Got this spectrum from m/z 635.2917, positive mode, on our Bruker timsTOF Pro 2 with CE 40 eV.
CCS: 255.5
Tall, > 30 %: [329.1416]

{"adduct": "[2M+Na]+", "formula": "C15H22N4OS", "fragments": "329.1416 C15H22N4NaOS+"}
